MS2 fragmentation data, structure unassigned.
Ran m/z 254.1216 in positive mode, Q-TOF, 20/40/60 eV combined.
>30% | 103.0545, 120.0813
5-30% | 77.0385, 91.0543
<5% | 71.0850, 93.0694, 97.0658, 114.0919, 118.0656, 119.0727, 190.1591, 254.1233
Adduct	[M+H-NH3]+
Formula	C13H22N2O2S
Smiles	c1cccc(C(N)CNS(=O)(=O)CC(C)CC)c1
